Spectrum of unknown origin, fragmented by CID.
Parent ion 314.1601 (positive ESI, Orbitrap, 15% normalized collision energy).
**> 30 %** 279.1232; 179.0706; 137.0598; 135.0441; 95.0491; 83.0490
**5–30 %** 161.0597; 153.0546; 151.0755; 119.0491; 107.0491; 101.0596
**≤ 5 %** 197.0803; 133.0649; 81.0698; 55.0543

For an [M+NH4]+ ion, the uncharged species has mass 314.1601 - 18.0338 = 296.1263 Da.
Formula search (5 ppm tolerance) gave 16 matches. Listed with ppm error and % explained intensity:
C15H20O6 +1.0 ppm, 87%
C9H13FN10O +1.7 ppm, 45%
C16H24OS2 -2.0 ppm, 55%
C16H16N4O2 -3.6 ppm, 70%
Note: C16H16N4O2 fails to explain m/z 179.0706, but C15H20O6 accounts for it as C10H11O3+.
Best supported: C15H20O6, mass error +1.0 ppm, RDBE 6.
Interpretation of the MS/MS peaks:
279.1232 C15H19O5+, loss of H5NO
179.0706 C10H11O3+, loss of C5H13NO3
153.0546 C8H9O3+, loss of C7H15NO3
137.0598 C8H9O2+, loss of C7H15NO4
135.0441 C8H7O2+, loss of C7H17NO4
119.0491 C8H7O+, loss of C7H17NO5
107.0491 C7H7O+, loss of C8H17NO5
95.0491 C6H7O+, loss of C9H17NO5
83.0490 C5H7O+, loss of C10H17NO5
Bond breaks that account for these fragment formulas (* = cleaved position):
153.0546 *C(O)C=CC1OC(=O)C=CC1*
137.0598 *C=CC(*)OC(=O)C(C)=CC
135.0441 *C=CC(*)OC(=O)C(C)=CC
83.0490 *C(=O)C(C)=CC
Identify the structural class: Pyrans / Pyranones and derivatives
Identified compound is Phomopsolide B; C15H20O6; CC=C(C)C(=O)OC1C=CC(=O)OC1C=CC(O)C(C)O
Be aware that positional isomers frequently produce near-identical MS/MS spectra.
